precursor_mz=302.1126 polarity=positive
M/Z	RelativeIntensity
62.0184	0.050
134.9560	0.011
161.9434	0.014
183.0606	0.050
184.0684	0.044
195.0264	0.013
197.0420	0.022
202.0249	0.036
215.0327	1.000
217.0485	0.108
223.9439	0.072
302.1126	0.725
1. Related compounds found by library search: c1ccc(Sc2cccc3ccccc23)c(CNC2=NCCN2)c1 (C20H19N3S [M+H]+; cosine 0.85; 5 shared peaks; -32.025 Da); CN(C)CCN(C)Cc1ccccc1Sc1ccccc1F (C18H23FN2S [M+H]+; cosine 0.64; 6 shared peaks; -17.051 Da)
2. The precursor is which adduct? [M+H]+
3. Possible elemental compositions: C12H19ClF3NO2 (-1.1 ppm), C16H16FN3S (+1.4 ppm), C9H20ClN3O6 (+4.2 ppm); 17 CHNOPSFCl formulas within 5 ppm
4. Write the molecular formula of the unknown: C16H16FN3S
5. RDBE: 10
6. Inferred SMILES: Fc1ccc(Sc2ccccc2CNC2=NCCN2)cc1
7. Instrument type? Orbitrap ID-X
8. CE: merged NCE 20/30/45/60
